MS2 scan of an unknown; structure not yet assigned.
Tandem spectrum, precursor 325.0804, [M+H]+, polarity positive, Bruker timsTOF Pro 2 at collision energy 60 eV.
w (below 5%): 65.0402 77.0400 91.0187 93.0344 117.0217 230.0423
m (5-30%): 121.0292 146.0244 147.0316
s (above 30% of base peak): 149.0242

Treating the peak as [M+H]+ leaves a neutral of 325.0804 - 1.0073 = 324.0731 Da.
90 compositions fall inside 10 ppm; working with C15H11F3N2O3 (+2.9 ppm; RDBE 10).
Annotated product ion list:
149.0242 C8H5O3+, loss of C7H7F3N2
147.0316 C8H5NO2+, loss of C7H7F3NO
Hence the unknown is O=C(c1cccc2c1OCO2)N(CC(F)(F)F)c1ccccn1, corresponding to C15H11F3N2O3.
